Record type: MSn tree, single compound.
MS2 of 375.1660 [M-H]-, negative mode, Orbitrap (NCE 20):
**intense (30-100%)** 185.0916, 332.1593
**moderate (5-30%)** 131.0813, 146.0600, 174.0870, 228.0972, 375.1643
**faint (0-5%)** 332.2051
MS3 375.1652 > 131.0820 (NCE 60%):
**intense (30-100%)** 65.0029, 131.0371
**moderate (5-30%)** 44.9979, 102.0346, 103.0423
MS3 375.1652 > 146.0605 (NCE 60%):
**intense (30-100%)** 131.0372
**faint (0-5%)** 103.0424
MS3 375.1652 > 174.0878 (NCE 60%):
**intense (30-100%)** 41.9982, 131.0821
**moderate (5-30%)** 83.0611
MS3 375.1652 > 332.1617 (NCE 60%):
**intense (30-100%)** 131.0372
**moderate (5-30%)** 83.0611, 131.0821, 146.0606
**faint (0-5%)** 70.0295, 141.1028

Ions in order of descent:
C18H23N4O5- -(C13H12N2O3)-> C5H11N2O2-
C18H23N4O5- -(C9H15N3O4)-> C9H8NO-
C18H23N4O5- -(C12H11NO2)-> C6H12N3O3-
C18H23N4O5- -(CHNO)-> C17H22N3O4-
FORMULA: C18H24N4O5
SMILES: COc1cccc2ccn(CCC(=O)NC(CCCNC(N)=O)C(=O)O)c12
